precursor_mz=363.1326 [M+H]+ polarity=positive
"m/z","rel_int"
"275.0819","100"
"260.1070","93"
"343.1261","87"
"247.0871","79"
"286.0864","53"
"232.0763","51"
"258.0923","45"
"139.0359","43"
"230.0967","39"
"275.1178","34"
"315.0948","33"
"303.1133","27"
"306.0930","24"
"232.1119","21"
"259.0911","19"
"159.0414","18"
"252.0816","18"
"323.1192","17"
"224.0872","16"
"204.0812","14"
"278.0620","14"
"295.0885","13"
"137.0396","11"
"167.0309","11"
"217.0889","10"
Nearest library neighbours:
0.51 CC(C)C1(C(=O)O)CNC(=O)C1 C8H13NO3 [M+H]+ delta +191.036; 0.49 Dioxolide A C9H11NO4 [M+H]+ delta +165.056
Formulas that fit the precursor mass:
C15H19N6O3P (-0.8 ppm), C12H28FN2O3PS2 (-2.7 ppm), C19H17F3N2O2 (+3.1 ppm), C12H27ClN2O6S (-6.9 ppm), C11H25Cl2FN6S (+8.5 ppm); 106 CHNOPSFCl formulas within 10 ppm
Based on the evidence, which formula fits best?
C19H17F3N2O2
Propose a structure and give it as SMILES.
NC(=O)c1cccc2c1CCCN2C(=O)Cc1ccccc1C(F)(F)F
Instrument:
Bruker timsTOF Pro 2
Which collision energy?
40 eV
CCS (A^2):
176.5
